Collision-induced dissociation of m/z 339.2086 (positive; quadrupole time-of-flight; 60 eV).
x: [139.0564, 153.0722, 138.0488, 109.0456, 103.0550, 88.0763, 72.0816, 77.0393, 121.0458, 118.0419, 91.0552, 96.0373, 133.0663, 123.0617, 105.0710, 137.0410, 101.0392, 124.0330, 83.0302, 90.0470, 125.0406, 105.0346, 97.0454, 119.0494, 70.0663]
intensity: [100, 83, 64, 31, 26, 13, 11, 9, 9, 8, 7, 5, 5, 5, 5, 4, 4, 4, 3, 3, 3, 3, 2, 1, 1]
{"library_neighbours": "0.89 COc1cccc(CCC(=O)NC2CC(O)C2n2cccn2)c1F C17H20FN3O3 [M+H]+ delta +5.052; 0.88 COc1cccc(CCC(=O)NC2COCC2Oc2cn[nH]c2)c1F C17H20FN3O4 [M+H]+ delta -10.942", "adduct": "[M+H]+", "neutral_mass": "338.2006", "candidate_formulas": "C18H27FN2O3 (+2.2 ppm), C16H32FO4P (-2.7 ppm), C12H28FN6O2P (+5.3 ppm); 30 CHNOPSFCl formulas within 10 ppm", "formula": "C18H27FN2O3", "precursor_ion": "C18H28FN2O3+", "fragments": "153.0722 C9H10FO+; 139.0564 C8H8FO+; 138.0488 C8H7FO+", "rdbe": "6", "smiles": "COc1cccc(CCC(=O)NCC(C)(C)N2CCOCC2)c1F"}
